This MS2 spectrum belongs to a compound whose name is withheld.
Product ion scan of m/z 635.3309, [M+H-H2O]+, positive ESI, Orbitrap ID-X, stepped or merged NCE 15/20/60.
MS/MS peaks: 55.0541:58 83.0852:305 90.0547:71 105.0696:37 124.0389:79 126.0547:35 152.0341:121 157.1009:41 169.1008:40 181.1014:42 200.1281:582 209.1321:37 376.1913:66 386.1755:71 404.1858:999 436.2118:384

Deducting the [M+H-H2O]+ adduct from the precursor gives 635.3309 + 17.0033 = 652.3342 Da.
My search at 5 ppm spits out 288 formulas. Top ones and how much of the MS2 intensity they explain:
C35H51F3N2O2S2 -0.3 ppm, 94%
C23H52ClF2N10O3PS +0.5 ppm, 85%
C26H53F4N6O2PS2 -0.5 ppm, 78%
C25H56Cl2FN8O2PS -0.6 ppm, 89%
C36H48N2O9 -2.7 ppm, 100%
In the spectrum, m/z 124.0389 is attributed to C6H6NO2+ from C36H48N2O9, which C35H51F3N2O2S2 cannot reproduce.
Formula C36H48N2O9 matches the most product ion signal (-2.7 ppm, 14 rings plus double bonds).
Subformula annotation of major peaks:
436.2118 C26H30NO5+, loss of C10H17NO3
404.1858 C25H26NO4+, loss of C11H21NO4
200.1281 C10H18NO3+, loss of C26H29NO5
124.0389 C6H6NO2+, loss of C30H41NO6
83.0852 C6H11+, loss of C30H36N2O8
For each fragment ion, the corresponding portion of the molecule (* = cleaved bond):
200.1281 *OC(=O)C(C)NC(=O)C1CCCCC1
83.0852 *C1CCCCC1
Name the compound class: Carboxylic acids and derivatives
Structure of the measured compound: Hydroxymycotrienin A, C36H48N2O9, COC1C=CC=CC=CCC(OC(=O)C(C)NC(=O)C2CCCCC2)C(C)C(O)C(C)=CCCC2=C(O)C(=O)C=C(NC(=O)C1)C2=O.
